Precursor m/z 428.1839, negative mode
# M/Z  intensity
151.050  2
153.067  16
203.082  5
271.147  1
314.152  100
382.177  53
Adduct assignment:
[M+HCOO]-
MONOISOTOPIC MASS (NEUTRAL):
383.1845
Formulas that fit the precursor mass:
C22H21N7 (-0.4 ppm), C19H30NO5P (-1.2 ppm), C21H25N3O4 (+3.1 ppm); 68 CHNOPSFCl formulas within 10 ppm
What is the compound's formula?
C21H25N3O4
Which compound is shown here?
N-{[3-(ethylcarbamoyl)phenyl]methyl}-1-(furan-2-carbonyl)piperidine-2-carboxamide
Structure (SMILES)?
CCNC(=O)c1cccc(CNC(=O)C2CCCCN2C(=O)c2ccco2)c1
Instrument:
Bruker timsTOF Pro 2
Collision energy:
stepped 20/40/60 eV
Collision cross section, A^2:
198.9
